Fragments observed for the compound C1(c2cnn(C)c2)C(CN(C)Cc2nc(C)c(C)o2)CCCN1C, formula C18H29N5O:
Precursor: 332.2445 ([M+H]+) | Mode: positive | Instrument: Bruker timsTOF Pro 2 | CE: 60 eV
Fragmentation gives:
intense [above 30% of base peak]:
110.0602 [C6H8NO+]
moderate [5-30%]:
69.0340 134.0604 [C8H8NO+]
faint [below 5%]:
106.0649 [C7H8N+]
